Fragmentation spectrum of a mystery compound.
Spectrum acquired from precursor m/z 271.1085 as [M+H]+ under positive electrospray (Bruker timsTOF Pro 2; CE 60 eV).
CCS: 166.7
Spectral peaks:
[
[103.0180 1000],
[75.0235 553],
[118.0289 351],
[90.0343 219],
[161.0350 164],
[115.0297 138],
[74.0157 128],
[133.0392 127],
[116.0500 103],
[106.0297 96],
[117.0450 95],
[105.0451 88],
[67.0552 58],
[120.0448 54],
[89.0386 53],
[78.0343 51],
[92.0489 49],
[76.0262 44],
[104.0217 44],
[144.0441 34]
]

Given [M+H]+, one obtains M = 271.1085 - 1.0073 = 270.1012 Da.
Formula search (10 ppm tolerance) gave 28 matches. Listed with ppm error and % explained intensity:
C15H14N2O3 +2.9 ppm, 100%
C9H15N6O2P +6.7 ppm, 100%
C8H11FN8O2 +8.6 ppm, 100%
Candidate C15H14N2O3 preferred (+2.9 ppm, RDBE 10); candidates such as C9H15N6O2P achieve the same coverage only with more heteroatom kinds.
Fragment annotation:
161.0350 C8H5N2O2+, loss of C7H10O
118.0289 C7H4NO+, loss of C8H11NO2
115.0297 C7H3N2+, loss of C8H12O3
103.0180 C7H3O+, loss of C8H12N2O2
90.0343 C6H4N+, loss of C9H11NO3
75.0235 C6H3+, loss of C9H12N2O3
74.0157 C6H2+, loss of C9H13N2O3
Substructures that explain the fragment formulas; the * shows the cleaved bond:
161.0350 *Nc1ccc2c(c1)C(=O)NC2=O
Structure: O=C(CC1C=CCC1)Nc1ccc2c(c1)C(=O)NC2=O (C15H14N2O3).
